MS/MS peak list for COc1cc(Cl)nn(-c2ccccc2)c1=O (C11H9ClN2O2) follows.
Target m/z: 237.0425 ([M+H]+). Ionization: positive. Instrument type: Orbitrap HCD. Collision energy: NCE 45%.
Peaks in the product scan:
strong (>30%): 65.038 68.013 95.049 119.037 158.047 169.040 237.043
medium (5-30%): 78.994 118.005 134.060 187.050 201.066
